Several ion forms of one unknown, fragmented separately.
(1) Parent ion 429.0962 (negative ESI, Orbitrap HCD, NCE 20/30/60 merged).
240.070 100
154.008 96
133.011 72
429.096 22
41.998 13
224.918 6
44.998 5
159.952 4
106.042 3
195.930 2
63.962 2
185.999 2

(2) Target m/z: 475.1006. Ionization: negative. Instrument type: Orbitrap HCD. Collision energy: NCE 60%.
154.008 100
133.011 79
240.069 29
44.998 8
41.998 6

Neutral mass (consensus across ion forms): 430.1035 from 429.0962 as [M-H]-, 430.1024 from 475.1006 as [M+HCOO]-
Q: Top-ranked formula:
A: C21H22N2O4S2
Q: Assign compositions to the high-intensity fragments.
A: from the [M+HCOO]- precursor, 240.069 C11H14NO3S-, 41.998 CNO-
Q: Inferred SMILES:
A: O=C(NCCc1ccc(S(=O)(=O)N2CCOCC2)cc1)c1cc2ccccc2s1
